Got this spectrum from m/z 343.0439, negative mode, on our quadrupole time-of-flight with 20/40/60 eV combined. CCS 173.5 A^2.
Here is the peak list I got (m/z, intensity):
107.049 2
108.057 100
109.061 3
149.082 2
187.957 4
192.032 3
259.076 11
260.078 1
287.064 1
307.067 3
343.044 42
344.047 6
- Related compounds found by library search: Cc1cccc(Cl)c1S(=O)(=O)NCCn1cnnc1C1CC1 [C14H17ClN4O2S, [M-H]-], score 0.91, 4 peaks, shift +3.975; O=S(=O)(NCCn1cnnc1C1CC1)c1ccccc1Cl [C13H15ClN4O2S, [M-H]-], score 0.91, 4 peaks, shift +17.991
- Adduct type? [M-H]-
- Monoisotopic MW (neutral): 344.0510
- Formula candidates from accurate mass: C13H14ClFN4O2S (+0.5 ppm), C19H6F2N4O (+0.6 ppm), C11H10F6N4S (-5.4 ppm), C10H18ClFN4O2S2 (-9.3 ppm); 127 CHNOPSFCl formulas within 10 ppm
- Elemental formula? C13H14ClFN4O2S
- Give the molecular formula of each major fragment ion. 307.067 C13H12FN4O2S-, 187.957 C6H3ClNO2S-, 108.057 C5H6N3-
- Identify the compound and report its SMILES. O=S(=O)(NCCn1cnnc1C1CC1)c1c(F)cccc1Cl
- Substance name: 2-chloro-N-[2-(3-cyclopropyl-4H-1,2,4-triazol-4-yl)ethyl]-6-fluorobenzene-1-sulfonamide
